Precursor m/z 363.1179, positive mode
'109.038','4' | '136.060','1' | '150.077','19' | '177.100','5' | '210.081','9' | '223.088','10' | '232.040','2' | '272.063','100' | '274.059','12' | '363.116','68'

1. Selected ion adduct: [M+Na]+
2. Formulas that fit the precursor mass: C8H17F5N6O3 (+1.3 ppm), C16H24N2O2S2 (+2.2 ppm), C15H23ClF2O4 (+10.0 ppm); 67 CHNOPSFCl formulas within 10 ppm
3. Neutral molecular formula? C16H24N2O2S2
4. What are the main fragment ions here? 272.063 C9H17N2NaO2S2+, 223.088 C9H16N2NaOS+, 150.077 C6H11N2NaO+
5. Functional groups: urea; thioether; benzene ring
6. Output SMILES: CC1CN(C(=O)NCCS(=O)Cc2ccccc2)CC(C)S1
7. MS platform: Bruker timsTOF Pro 2
8. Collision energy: 20/40/60 eV combined
9. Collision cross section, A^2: 185.5
